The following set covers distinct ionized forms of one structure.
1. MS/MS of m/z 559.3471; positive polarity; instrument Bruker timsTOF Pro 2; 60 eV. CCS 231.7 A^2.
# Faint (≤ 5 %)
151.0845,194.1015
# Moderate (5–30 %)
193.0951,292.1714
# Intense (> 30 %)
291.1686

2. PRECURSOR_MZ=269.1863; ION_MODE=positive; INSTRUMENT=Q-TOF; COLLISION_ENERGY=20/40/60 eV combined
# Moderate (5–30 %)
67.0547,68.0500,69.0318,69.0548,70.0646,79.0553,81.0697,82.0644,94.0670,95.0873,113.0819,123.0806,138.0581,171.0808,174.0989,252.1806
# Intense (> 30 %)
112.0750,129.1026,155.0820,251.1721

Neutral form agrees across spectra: 268.1789 from 559.3471 as [2M+Na]+; 268.1790 from 269.1863 as [M+H]+.
Q: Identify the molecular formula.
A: C14H24N2O3
Q: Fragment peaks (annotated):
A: from the [M+H]+ precursor, 155.0820 C7H11N2O2+, 129.1026 C6H13N2O+, 112.0750 C6H10NO+, 70.0646 C4H8N+, 68.0500 C4H6N+
Q: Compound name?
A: 2-{1-[2-(1-hydroxycyclohexyl)acetyl]pyrrolidin-3-yl}acetamide
Q: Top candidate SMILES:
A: C1CN(C(=O)CC2(O)CCCCC2)CC1CC(N)=O
